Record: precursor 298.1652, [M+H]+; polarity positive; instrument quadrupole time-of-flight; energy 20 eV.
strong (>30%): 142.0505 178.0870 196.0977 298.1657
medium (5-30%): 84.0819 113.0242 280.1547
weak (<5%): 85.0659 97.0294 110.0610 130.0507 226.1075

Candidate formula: C15H23NO5. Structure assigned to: 1-{4-[(oxolan-2-yl)methoxy]piperidine-1-carbonyl}cyclopropane-1-carboxylic acid. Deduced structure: O=C(O)C1(C(=O)N2CCC(OCC3CCCO3)CC2)CC1.
